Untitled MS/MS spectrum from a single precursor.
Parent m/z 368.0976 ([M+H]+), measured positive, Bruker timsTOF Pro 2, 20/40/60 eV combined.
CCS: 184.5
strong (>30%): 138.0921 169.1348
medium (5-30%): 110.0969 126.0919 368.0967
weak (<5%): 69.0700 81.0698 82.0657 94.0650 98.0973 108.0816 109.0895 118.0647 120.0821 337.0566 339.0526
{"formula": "C16H22BrN3O2", "groups": "amide, tertiary amine, benzene ring, piperidine, aryl bromide", "smiles": "CNC(=O)C1CCN(C(C)C(=O)Nc2cccc(Br)c2)CC1"}
